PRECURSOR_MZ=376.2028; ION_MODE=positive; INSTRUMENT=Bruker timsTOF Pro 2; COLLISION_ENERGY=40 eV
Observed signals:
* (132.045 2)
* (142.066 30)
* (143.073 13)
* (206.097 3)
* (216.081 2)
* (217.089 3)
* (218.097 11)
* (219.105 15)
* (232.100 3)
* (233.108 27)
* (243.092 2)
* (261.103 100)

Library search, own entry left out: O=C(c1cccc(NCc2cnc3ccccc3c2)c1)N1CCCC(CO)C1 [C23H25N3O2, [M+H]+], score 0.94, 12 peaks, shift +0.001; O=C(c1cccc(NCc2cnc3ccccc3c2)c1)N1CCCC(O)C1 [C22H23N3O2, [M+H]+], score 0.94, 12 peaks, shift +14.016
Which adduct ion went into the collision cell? [M+H]+
What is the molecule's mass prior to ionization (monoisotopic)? 375.1947
Formulas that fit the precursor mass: C10H24F3N9O3 (+0.3 ppm), C16H30F4NO2P (+1.3 ppm), C23H25N3O2 (+2.3 ppm), C13H23F2N9O2 (+3.3 ppm), C18H25F4N3O (+5.7 ppm); 60 CHNOPSFCl formulas within 10 ppm
Provide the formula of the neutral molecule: C23H25N3O2
What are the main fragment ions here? 261.103 C17H13N2O+, 233.108 C16H13N2+, 232.100 C16H12N2+, 218.097 C16H12N+, 217.089 C16H11N+, 143.073 C10H9N+, 142.066 C10H8N+
Identify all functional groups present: amide, alcohol, aniline nitrogen, benzene ring, pyridine, piperidine
Resolved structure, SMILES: c1cc(NCc2cnc3ccccc3c2)cc(C(=O)N2CCC(CO)CC2)c1
